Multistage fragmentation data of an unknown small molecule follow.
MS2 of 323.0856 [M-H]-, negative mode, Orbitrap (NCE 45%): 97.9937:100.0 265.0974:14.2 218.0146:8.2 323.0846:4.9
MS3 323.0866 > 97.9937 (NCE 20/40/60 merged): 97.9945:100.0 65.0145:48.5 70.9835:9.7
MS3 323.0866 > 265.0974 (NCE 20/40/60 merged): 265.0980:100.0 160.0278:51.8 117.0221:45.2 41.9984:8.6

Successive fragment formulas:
C18H15N2O2S- -(C15H13O2)-> C3H2N2S-
C18H15N2O2S- -(C2H2S)-> C16H13N2O2-
Give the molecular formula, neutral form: C18H16N2O2S
Predicted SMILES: O=C(Nc1nccs1)c1ccc(OCCc2ccccc2)cc1
